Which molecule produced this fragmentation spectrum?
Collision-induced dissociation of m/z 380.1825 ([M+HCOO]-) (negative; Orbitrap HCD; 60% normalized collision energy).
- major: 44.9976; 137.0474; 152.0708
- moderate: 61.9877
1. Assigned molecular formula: C17H25N3O4
2. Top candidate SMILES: COc1cc(NC(=O)NC2CN(C3CCOCC3)C2)cc(OC)c1
